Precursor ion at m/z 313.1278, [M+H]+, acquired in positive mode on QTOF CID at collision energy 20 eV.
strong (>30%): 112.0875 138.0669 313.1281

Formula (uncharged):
C14H15F3N4O
Product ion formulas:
138.0669 C6H8N3O+; 112.0875 C5H10N3+
In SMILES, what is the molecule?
Cc1cc(NC(=O)NC(c2ccccc2)C(F)(F)F)n(C)n1
